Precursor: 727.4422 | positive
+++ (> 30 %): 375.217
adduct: [2M+Na]+
formula: C21H28N4O
instrument: Bruker timsTOF Pro 2
collision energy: 20 eV
ccs: 271.5
